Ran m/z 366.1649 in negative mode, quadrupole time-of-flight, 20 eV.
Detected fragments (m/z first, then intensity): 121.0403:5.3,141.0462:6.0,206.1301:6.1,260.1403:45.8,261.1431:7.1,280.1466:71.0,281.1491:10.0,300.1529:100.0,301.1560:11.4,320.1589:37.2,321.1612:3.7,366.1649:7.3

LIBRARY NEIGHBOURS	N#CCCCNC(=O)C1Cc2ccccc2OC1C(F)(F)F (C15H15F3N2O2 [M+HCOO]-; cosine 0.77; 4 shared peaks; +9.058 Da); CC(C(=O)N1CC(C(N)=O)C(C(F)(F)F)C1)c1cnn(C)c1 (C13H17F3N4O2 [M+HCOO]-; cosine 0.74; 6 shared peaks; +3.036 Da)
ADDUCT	[M+HCOO]-
FORMULA	C14H22F3N3O2
RDBE	4
SMILES	NC(=O)C1CN(CCC(=O)NC2CCCC2)CC1C(F)(F)F
